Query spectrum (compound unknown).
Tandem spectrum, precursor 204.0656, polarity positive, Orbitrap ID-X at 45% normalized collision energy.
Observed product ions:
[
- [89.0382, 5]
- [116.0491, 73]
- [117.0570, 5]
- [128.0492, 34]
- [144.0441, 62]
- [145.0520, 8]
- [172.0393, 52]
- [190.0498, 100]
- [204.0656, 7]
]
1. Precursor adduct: [M+H]+
2. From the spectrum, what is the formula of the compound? C11H9NO3
3. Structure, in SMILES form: COc1c(C(=O)O)cnc2ccccc12
